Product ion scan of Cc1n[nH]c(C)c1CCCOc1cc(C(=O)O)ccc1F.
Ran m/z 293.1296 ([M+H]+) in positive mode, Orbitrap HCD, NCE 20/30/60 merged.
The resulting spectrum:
109.0760=100[C6H9N2+] 275.1199=90[C15H16FN2O2+]
139.0190=79[C7H4FO2+] 293.1307=61[C15H18FN2O3+]
69.0572=59 110.0837=17[C6H10N2+]
139.0302=16 137.1074=15[C8H13N2+]
68.0493=9 83.0290=6[C5H4F+]
129.0346=5[C6H6FO2+] 109.0283=4[C6H5O2+]
42.0338=4 54.0338=3
135.0916=3[C8H11N2+] 81.0572=3
